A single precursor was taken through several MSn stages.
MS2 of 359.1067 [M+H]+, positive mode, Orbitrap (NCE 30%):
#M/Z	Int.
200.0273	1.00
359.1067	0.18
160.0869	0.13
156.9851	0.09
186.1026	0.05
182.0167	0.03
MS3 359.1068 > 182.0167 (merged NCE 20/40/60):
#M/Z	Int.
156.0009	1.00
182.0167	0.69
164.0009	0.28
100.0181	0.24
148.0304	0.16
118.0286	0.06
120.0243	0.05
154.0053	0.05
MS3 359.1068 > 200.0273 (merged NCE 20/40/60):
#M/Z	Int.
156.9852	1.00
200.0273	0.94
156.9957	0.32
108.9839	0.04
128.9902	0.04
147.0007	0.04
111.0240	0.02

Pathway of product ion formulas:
C18H17ClFN4O+ -(C9H11N3O)-> C9H6ClFN+
C18H17ClFN4O+ -(C9H9N3)-> C9H8ClFNO+
1. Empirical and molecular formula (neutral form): C18H16ClFN4O
2. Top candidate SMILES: Cc1cc(-c2cccnc2)nn1CCNC(=O)c1c(F)cccc1Cl
